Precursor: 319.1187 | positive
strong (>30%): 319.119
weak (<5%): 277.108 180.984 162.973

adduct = [M+H]+
neutral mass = 318.1117
candidate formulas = C18H14N4O2 (-0.8 ppm), C10H24ClN2O5P (+0.9 ppm), C13H15ClN8 (+1.9 ppm), C11H20F2O8 (-3.8 ppm), C13H22F4S2 (+4.8 ppm); 33 CHNOPSFCl formulas within 5 ppm
formula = C18H14N4O2
groups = methoxy; benzene ring; pyrimidine
smiles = COc1cccc(-c2cc(=O)n3[nH]c(-c4ccccc4)nc3n2)c1
instrument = Orbitrap ID-X
collision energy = NCE 20
